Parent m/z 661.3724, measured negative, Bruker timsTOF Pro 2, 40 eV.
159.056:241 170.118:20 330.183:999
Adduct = [2M-H]-
Neutral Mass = 331.1896
Formula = C18H25N3O3
Smiles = CCC(OC1CCCC1)C(=O)NC(C)c1ccc2[nH]c(=O)[nH]c2c1
Name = 2-(cyclopentyloxy)-N-[1-(2-oxo-2,3-dihydro-1H-1,3-benzodiazol-5-yl)ethyl]butanamide
